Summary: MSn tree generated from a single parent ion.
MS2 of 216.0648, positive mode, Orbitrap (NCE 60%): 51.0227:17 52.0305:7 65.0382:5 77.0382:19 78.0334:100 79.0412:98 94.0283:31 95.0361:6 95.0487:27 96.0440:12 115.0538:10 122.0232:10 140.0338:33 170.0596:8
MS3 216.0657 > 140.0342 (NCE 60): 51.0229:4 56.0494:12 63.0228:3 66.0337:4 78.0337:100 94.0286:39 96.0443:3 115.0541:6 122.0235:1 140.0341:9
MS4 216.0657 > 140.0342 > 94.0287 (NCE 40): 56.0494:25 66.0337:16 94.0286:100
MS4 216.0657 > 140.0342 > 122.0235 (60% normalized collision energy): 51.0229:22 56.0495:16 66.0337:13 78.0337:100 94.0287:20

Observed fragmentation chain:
C12H10NO3+ -(C6H4)-> C6H6NO3+ -(CH2O2)-> C5H4NO+
C12H10NO3+ -(C6H4)-> C6H6NO3+ -(H2O)-> C6H4NO2+
{"adduct": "[M+H]+", "formula": "C12H9NO3", "smiles": "O=C(O)c1ccncc1Oc1ccccc1"}
